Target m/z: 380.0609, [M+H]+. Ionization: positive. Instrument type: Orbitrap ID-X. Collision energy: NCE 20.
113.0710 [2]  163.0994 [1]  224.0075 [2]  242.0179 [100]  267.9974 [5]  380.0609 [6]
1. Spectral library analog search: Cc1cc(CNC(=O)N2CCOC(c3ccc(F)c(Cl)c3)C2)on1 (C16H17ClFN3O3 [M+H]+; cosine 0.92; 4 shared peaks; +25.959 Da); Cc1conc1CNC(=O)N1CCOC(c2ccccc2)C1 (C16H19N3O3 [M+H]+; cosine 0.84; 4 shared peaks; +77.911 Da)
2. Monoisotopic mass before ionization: 379.0532
3. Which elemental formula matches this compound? C16H18BrN3O3
4. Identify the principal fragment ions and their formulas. 267.9974 C11H11BrNO2+, 242.0179 C10H13BrNO+
5. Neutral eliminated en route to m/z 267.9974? C5H8N2O
6. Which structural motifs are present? urea, benzene ring, morpholine, aryl bromide
7. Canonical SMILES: Cc1cc(CNC(=O)N2CCOC(c3ccccc3Br)C2)on1
